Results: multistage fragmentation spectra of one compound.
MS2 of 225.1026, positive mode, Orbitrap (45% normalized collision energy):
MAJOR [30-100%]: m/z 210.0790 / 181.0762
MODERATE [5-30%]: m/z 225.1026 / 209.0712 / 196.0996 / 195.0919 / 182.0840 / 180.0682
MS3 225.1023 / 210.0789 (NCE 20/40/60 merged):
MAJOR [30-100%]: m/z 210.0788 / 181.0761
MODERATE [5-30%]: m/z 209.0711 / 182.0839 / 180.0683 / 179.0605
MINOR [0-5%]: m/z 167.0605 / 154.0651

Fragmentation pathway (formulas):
C14H13N2O+, minus CH3 gives C13H10N2O+
ADDUCT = [M]+
FORMULA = C14H13N2O+
NAME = 1-methoxy-5-methylphenazin-5-ium
SMILES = COc1cccc2c1nc1ccccc1[n+]2C
